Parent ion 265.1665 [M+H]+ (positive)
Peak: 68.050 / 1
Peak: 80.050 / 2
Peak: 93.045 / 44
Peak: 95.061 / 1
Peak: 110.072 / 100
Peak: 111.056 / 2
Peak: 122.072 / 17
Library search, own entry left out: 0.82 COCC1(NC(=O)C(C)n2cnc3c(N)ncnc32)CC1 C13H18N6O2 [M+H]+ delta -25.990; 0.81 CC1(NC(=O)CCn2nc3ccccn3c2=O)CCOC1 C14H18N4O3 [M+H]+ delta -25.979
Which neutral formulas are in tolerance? C10H21FN4O3 (-2.1 ppm), C13H20N4O2 (+2.3 ppm), C8H21ClN8 (+5.5 ppm), C12H24O6 (+7.3 ppm); 7 CHNOPSFCl formulas within 10 ppm
What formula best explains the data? C13H20N4O2
Parent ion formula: C13H21N4O2+
What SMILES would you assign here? Cc1ccnc(NC(=O)CCNC(=O)CC(C)C)n1
Instrument: Bruker timsTOF Pro 2
Collision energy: 60 eV
CCS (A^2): 164.1
